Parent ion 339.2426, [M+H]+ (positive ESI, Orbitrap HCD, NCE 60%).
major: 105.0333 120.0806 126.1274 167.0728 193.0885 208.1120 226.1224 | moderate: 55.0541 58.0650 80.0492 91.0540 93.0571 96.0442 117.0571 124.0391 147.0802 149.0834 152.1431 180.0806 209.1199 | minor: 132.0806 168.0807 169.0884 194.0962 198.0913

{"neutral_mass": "338.2358", "formula": "C22H30N2O", "fragments": "226.1224 C15H16NO+, 208.1120 C15H14N+, 193.0885 C14H11N+, 180.0806 C13H10N+, 167.0728 C12H9N+, 126.1274 C8H16N+, 120.0806 C8H10N+, 105.0333 C7H5O+", "class": "Phenylbutylamines", "smiles": "CC1CCCC(C)N1CCCC(O)(c1ccccc1)c1ccccn1", "name": "Pirmenol"}
